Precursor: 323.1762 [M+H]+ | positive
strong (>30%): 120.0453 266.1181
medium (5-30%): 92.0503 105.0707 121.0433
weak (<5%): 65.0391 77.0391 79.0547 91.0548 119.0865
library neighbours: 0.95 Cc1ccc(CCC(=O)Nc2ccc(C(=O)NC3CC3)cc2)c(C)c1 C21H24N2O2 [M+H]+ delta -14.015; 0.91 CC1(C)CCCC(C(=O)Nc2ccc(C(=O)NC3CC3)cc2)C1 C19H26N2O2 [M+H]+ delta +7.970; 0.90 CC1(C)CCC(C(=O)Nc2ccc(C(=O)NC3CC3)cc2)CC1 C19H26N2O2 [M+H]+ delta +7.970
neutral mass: 322.1681
formula: C20H22N2O2
precursor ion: C20H23N2O2+
smiles: Cc1ccc(CCC(=O)Nc2ccc(C(=O)NC3CC3)cc2)cc1
name: N-cyclopropyl-4-[3-(4-methylphenyl)propanamido]benzamide
instrument: Bruker timsTOF Pro 2
collision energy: stepped 20/40/60 eV
ccs: 186.1
